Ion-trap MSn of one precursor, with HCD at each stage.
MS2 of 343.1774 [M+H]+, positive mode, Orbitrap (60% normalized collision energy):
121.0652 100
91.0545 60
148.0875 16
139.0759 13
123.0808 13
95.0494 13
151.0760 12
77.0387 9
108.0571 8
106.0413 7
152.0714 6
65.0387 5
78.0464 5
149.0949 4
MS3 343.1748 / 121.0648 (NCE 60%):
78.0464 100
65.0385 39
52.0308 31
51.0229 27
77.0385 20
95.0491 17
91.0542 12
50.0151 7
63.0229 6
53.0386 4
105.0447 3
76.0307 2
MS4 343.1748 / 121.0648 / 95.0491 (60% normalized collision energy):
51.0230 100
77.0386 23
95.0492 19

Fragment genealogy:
C18H23N4O3+, minus C10H14N4O2 gives C8H9O+, minus C2H2 gives C6H7O+
Question: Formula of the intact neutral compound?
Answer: C18H22N4O3
Question: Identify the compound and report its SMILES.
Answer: COc1ccc(OC)c(CNC(=O)c2ccnc(N3CCCC3)n2)c1
